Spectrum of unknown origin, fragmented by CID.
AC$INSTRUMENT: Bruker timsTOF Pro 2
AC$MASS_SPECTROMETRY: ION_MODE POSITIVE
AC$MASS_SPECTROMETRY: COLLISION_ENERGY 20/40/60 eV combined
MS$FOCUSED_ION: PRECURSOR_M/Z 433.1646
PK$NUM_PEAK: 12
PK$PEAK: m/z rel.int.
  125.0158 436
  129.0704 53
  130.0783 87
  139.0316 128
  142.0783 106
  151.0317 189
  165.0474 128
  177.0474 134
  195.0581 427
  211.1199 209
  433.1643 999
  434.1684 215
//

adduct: [M+H]+
neutral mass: 432.1564
precursor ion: C21H26ClN4O4+
fragments: 195.0581 C11H12ClO+, 177.0474 C11H10Cl+, 165.0474 C10H10Cl+, 151.0317 C9H8Cl+, 142.0783 C11H10+, 139.0316 C8H8Cl+, 130.0783 C10H10+, 125.0158 C7H6Cl+
diagnostic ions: 125.0158 = chlorobenzyl
formula: C21H25ClN4O4
rdbe: 11
groups: amide; benzene ring; morpholine; pyrazole; aryl chloride
smiles: O=C(Cn1ccc(NC(=O)C2(c3ccccc3Cl)CCOCC2)n1)N1CCOCC1
